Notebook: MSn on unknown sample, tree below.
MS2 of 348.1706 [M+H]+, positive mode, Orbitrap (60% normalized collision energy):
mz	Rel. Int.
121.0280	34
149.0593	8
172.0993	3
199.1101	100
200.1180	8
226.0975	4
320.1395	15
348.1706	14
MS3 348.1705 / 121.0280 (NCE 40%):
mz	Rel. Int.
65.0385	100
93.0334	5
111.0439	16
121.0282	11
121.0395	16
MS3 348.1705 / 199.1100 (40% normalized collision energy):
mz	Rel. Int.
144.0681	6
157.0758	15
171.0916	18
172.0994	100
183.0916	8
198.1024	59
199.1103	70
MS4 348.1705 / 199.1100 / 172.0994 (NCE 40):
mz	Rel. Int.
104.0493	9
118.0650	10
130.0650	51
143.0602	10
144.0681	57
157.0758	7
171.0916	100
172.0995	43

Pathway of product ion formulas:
C21H22N3O2+, minus C14H17N3 gives C7H5O2+
C21H22N3O2+, minus C9H9O2 gives C12H13N3+, minus CHN gives C11H12N2+
1. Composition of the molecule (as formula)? C21H21N3O2
2. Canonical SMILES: CCOc1ccc(C(=O)Nc2cccc(-c3cnc4n3CCC4)c2)cc1
